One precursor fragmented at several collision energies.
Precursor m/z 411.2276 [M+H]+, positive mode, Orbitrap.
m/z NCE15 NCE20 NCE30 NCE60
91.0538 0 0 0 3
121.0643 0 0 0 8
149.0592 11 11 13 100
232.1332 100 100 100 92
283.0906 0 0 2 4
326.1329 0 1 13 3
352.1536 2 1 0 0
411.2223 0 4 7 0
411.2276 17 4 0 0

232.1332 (C14H18NO2+) dominates at low energy and 149.0592 (C9H9O2+) at high energy.
1. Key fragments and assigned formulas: 232.1332 C14H18NO2+, 149.0592 C9H9O2+
2. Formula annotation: C24H30N2O4
3. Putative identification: 4-{[1-(4-METHOXY-2-METHYLBENZOYL)PYRROLIDIN-2-YL]METHOXY}-N-(PROPAN-2-YL)BENZAMIDE
4. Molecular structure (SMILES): c1cc(OC)cc(C)c1C(=O)N1CCCC1COc1ccc(C(=O)NC(C)C)cc1
